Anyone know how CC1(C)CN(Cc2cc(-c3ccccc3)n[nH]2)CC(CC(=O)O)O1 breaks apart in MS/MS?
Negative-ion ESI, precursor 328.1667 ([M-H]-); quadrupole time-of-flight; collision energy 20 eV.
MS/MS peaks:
strong (>30%): 172.098 [C8H14NO3-] 284.177 [C17H22N3O-] 328.167 [C18H22N3O3-]
medium (5-30%): 156.070 [C10H8N2-] 226.135 [C14H16N3-]
